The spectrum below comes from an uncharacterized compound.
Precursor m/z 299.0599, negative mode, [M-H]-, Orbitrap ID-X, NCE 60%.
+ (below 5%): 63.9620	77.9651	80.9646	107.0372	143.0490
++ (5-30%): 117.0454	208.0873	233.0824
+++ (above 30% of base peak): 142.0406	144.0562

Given [M-H]-, one obtains M = 299.0599 + 1.0073 = 300.0672 Da.
How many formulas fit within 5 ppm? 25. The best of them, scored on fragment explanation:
C11H10F2N4O4 +0.6 ppm, 84%
C14H12N4O2S -3.1 ppm, 96%
C12H6F2N8 -3.9 ppm, 82%
C14H9FN4O3 +4.4 ppm, 84%
C14H9F5N2 -4.7 ppm, 82%
Annotation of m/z 63.9620 as O2S- requires C14H12N4O2S; C11H10F2N4O4 cannot supply it.
Assigned: C14H12N4O2S; ppm error -3.1; rings + double bonds 11.
Consistent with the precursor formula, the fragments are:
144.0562 C8H6N3-, loss of C6H5NO2S
143.0490 C8H5N3-, loss of C6H6NO2S
142.0406 C8H4N3-, loss of C6H7NO2S
77.9651 NO2S-, loss of C14H11N3
63.9620 O2S-, loss of C14H11N4
Matched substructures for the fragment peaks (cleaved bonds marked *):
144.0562 *Nc1cnc2ccccc2n1
143.0490 *Nc1cnc2ccccc2n1
142.0406 *Nc1cnc2ccccc2n1
77.9651 *NS(*)(=O)=O
Is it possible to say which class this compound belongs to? Organoheterocyclic compounds > Diazanaphthalenes > Benzodiazines
The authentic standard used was sulfaquinoxaline, C14H12N4O2S, SMILES Nc1ccc(S(=O)(=O)Nc2cnc3ccccc3n2)cc1.
